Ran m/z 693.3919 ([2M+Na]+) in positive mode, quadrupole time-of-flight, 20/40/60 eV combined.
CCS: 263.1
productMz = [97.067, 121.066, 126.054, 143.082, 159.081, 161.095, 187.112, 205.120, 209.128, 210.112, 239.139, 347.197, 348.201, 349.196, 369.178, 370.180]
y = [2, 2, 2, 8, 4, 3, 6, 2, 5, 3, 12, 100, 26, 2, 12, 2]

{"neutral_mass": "335.2009", "formula": "C18H26FN3O2", "precursor_ion": "C36H52F2N6NaO4+", "fragments": "209.128 C11H17N2O2+, 187.112 C13H15O+, 159.081 C11H11O+", "groups": "tertiary amine, urea, benzene ring, piperidine, aryl fluoride", "smiles": "CN1CCN(C2CCN(CCCOc3ccc(F)cc3)CC2)C1=O"}
